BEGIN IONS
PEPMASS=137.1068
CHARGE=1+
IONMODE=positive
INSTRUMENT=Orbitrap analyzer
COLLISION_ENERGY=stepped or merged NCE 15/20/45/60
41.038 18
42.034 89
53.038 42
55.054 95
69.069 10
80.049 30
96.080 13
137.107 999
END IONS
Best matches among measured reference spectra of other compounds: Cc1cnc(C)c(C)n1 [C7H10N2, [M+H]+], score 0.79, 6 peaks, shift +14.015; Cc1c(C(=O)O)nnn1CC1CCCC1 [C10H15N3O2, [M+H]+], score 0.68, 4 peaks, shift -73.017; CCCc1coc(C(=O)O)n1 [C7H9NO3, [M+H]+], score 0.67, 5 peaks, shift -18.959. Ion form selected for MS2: [M+H]+. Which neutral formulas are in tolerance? C8H12N2 (-3.9 ppm). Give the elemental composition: C8H12N2. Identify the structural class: Organoheterocyclic compounds > Diazines > Pyrazines. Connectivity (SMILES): Cc1nc(C)c(C)nc1C. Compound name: 2,3,5,6-Tetramethylpyrazine. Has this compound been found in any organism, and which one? Ephedra sinica, Ligusticum striatum, Ligusticum sinense.
